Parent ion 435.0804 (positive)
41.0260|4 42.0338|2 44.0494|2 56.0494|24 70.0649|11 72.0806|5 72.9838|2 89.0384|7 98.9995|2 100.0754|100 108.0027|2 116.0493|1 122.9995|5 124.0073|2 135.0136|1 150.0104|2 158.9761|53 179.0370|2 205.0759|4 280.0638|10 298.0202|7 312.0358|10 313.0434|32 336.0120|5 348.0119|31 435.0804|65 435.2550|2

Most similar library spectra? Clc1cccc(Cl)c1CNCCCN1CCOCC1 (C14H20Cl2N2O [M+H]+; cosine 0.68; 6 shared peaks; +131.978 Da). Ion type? [M+H]+. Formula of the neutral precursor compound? C20H20Cl2N4OS. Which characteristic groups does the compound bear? tertiary amine, thioether, benzene ring, morpholine, aryl chloride. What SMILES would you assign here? Clc1cccc(Cl)c1CSc1nnc(CN2CCOCC2)n1-c1ccccc1. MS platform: Orbitrap ID-X, MSn scans merged into one pseudo-MS2. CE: stepped or merged NCE 20/30/40/60.
